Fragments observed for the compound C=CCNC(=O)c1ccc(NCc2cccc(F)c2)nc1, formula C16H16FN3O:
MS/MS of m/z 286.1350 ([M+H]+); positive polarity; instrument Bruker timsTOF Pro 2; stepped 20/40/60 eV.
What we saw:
109.045 999
286.135 288
203.099 165
83.029 164
121.040 106
CCS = 172.5
